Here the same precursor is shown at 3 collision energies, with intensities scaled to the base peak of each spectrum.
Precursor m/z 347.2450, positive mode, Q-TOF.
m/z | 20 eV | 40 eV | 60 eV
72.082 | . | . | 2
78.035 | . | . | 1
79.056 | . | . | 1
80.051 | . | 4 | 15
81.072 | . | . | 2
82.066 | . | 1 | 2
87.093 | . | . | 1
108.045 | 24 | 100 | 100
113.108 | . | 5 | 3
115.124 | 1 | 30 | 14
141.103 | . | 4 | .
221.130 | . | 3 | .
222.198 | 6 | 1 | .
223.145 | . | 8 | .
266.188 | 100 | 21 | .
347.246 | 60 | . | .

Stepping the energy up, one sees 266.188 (C14H24N3O2+) lose its lead to 108.045 (C6H6NO+).
adduct: [M+H]+
fragments: 266.188 C14H24N3O2+; 115.124 C6H15N2+; 108.045 C6H6NO+; 80.051 C5H6N+
formula: C19H30N4O2
smiles: CCN1CCN(C(=O)CC2CCN(C(=O)c3cccn3C)CC2)CC1
name: 1-(4-ethylpiperazin-1-yl)-2-[1-(1-methyl-1H-pyrrole-2-carbonyl)piperidin-4-yl]ethan-1-one
